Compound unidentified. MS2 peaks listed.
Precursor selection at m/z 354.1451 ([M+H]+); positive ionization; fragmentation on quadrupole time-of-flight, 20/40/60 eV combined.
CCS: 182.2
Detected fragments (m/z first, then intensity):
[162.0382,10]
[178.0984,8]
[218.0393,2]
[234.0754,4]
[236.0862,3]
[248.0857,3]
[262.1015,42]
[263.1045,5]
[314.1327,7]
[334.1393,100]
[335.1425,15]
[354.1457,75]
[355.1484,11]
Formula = C17H21F2N3OS
Name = 4-[4-(4,4-difluorocyclohexyl)-1,3-thiazol-2-yl]-5,6-diethyl-2,3-dihydropyridazin-3-one
Smiles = C1CC(c2csc(-c3c(CC)c(CC)n[nH]c3=O)n2)CCC1(F)F
